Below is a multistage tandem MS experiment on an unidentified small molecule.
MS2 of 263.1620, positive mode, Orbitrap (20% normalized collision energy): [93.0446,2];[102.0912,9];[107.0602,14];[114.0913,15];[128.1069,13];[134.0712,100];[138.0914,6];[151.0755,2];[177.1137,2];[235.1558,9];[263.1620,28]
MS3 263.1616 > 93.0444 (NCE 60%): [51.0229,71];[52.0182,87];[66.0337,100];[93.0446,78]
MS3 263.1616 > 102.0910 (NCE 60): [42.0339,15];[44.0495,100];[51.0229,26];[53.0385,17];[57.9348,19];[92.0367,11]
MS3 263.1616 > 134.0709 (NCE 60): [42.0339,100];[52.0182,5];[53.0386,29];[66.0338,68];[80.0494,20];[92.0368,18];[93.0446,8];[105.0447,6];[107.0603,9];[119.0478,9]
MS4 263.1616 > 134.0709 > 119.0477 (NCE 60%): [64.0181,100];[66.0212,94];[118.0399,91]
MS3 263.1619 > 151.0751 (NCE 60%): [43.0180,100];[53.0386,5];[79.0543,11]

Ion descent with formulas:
C12H19N6O+ -(C7H7N5)-> C5H12NO+
C12H19N6O+ -(C5H11N3O)-> C7H8N3+ -(CH3)-> C6H5N3+
C12H19N6O+ -(C5H10N3)-> C7H9N3O+
- Precursor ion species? [M+H]+
- Anyone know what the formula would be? C12H18N6O
- Suggested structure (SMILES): CC1COCCN1Cc1cn(-c2cnn(C)c2)nn1
